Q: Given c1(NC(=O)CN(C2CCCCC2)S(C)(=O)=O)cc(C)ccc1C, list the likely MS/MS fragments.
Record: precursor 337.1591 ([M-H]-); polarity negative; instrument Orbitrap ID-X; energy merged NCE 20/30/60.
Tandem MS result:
60.9748 ... 4 = CHOS-, 63.9619 ... 16 = O2S-, 78.9853 ... 57 = CH3O2S-, 120.0814 ... 65 = C8H10N-, 152.1073 ... 5, 216.0692 ... 31 = C9H14NO3S-, 241.1709 ... 3 = C16H21N2-, 259.1808 ... 100 = C16H23N2O-, 280.1116 ... 3, 337.1594 ... 34 = C17H25N2O3S-
